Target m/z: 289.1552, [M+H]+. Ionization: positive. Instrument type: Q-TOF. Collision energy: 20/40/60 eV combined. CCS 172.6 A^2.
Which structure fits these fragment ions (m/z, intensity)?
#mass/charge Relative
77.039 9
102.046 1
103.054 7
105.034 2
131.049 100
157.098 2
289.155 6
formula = C16H20N2O3
smiles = O=C(O)CCN1CCN(Cc2cc3ccccc3o2)CC1
name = 3-{4-[(1-benzofuran-2-yl)methyl]piperazin-1-yl}propanoic acid
